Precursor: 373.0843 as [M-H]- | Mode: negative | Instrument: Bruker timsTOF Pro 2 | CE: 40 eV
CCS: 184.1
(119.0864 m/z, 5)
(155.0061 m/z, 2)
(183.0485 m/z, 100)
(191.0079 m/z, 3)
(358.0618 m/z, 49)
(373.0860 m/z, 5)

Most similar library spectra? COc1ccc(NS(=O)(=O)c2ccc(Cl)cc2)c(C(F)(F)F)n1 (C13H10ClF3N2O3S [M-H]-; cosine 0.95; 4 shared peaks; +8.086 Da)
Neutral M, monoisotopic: 374.0912
What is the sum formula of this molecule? C16H17F3N2O3S
Assign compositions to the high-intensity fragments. 358.0618 C15H13F3N2O3S-, 183.0485 C9H11O2S-, 119.0864 C9H11-
SMILES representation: COc1ccc(NS(=O)(=O)c2ccc(C(C)C)cc2)c(C(F)(F)F)n1
